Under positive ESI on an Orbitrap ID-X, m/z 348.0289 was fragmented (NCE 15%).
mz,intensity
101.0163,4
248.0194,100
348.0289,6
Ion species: [M+H]+. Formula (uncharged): C15H13N3OS3. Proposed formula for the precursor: C15H14N3OS3+. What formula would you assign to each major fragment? 248.0194 C12H10NOS2+; 101.0163 C3H5N2S+. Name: 2-{[4-(4-methylphenyl)-1,3-thiazol-2-yl]sulfanyl}-N-(1,3-thiazol-2-yl)acetamide. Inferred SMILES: Cc1ccc(-c2csc(SCC(=O)Nc3nccs3)n2)cc1.
